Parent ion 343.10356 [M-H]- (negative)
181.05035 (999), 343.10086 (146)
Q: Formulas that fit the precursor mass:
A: C11H25ClN4O2S2 (+0.3 ppm), C15H20O9 (+0.3 ppm), C12H20F3N2O4P (-1.3 ppm), C19H21ClN2S (-1.6 ppm), C14H18F2N4O2S (-3.0 ppm); 41 CHNOPSFCl formulas within 5 ppm
Q: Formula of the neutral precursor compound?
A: C15H20O9
Q: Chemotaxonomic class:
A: Organic oxygen compounds > Organooxygen compounds > Carbohydrates and carbohydrate conjugates
Q: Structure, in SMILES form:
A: O=C(O)CCc1cccc(O)c1OC1OC(CO)C(O)C(O)C1O
Q: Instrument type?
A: Orbitrap ID-X
Q: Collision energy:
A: NCE 20
